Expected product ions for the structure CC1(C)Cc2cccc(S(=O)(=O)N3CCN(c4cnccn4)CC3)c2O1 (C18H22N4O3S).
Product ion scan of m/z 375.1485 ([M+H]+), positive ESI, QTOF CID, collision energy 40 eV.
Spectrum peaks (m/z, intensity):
abundant [above 30% of base peak] | 165.1145 [C8H13N4+], 96.0571 [C4H6N3+], 122.0723 [C6H8N3+], 119.0861 [C9H11+], 163.0987 [C8H11N4+], 211.0430 [C10H11O3S+], 147.0810 [C10H11O+]
less abundant [5-30%] | 146.0733, 91.0553 [C7H7+], 109.0642, 193.0321 [C10H9O2S+], 163.0759, 136.0876 [C7H10N3+], 120.0562 [C6H6N3+], 168.9962 [C7H5O3S+], 375.1486 [C18H23N4O3S+]
CCS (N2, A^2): 186.9
